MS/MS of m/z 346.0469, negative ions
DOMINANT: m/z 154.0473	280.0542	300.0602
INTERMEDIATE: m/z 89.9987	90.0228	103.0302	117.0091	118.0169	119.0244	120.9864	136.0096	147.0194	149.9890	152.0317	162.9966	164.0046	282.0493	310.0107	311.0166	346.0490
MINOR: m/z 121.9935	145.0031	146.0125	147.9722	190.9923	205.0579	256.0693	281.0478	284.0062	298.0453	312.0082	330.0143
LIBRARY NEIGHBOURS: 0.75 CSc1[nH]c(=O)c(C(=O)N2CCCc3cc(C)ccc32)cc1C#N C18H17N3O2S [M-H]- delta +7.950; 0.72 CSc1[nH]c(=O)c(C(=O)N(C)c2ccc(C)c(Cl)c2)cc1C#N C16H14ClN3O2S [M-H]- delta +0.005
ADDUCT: [M-H]-
FORMULA: C16H11F2N3O2S
NAME: 5-(4,6-difluoro-2,3-dihydro-1H-indole-1-carbonyl)-2-(methylsulfanyl)-6-oxo-1,6-dihydropyridine-3-carbonitrile
SMILES: CSc1[nH]c(=O)c(C(=O)N2CCc3c(F)cc(F)cc32)cc1C#N
INSTRUMENT: Bruker timsTOF Pro 2
COLLISION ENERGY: 40 eV
CCS: 256.6
